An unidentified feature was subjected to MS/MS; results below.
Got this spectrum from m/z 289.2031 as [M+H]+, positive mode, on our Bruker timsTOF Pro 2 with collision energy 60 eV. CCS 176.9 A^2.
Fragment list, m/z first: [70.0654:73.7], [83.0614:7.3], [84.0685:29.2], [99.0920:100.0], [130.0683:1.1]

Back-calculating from [M+H]+, 289.2031 - 1.0073 yields a neutral mass of 288.1958 Da.
Elemental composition C16H24N4O (+2.8 ppm, RDBE 7), picked from 9 formulas within 10 ppm.
My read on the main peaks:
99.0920 C5H11N2+, loss of C11H14N2O
84.0685 C4H8N2+, loss of C12H17N2O
83.0614 C4H7N2+, loss of C12H18N2O
70.0654 C4H8N+, loss of C12H17N3O
Fragment-to-structure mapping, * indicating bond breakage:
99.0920 *CN1CCNCC1
84.0685 *N1CCNCC1
83.0614 *N1CCNCC1
70.0654 *CCNCC*
The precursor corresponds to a C16H24N4O species with structure O=C(CN1CCNCC1)N1CCC(c2ccncc2)CC1.
